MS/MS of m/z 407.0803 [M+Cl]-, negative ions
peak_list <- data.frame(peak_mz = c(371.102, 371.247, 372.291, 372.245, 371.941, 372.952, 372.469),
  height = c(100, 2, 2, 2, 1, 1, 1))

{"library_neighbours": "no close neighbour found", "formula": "C17H17ClN6O2", "precursor_ion": "C17H17Cl2N6O2-", "fragments": "371.102 C17H16ClN6O2-", "groups": "amide; tertiary amine; benzene ring; piperazine; pyrazole; pyrimidine; aryl chloride", "smiles": "c1nc2c(C(=O)N3CCN(Cc4cccc(Cl)c4)CC3)n[nH]c2c(=O)[nH]1", "instrument": "Bruker timsTOF Pro 2", "collision_energy": "20 eV", "ccs": "286.1"}
